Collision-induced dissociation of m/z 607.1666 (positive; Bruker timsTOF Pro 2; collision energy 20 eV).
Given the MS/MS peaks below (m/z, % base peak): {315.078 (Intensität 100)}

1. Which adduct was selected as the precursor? [2M+Na]+
2. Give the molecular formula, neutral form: C14H16N2O3S
